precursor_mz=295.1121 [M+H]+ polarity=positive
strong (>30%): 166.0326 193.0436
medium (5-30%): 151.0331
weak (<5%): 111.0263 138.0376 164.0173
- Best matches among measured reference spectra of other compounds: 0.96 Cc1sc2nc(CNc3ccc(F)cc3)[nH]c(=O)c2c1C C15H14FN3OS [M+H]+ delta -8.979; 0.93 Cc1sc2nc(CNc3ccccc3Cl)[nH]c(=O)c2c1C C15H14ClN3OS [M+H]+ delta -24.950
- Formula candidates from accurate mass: C9H13F3N6O2 (-1.3 ppm), C14H18N2O3S (+3.4 ppm), C12H20FO5P (+5.4 ppm), C8H19N6O2PS (+6.9 ppm); 38 CHNOPSFCl formulas within 10 ppm
- Give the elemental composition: C14H18N2O3S
- Assigned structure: CCCCC(=O)OCc1nc2sc(C)c(C)c2c(=O)[nH]1
- MS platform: Bruker timsTOF Pro 2
- Which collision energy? 40 eV
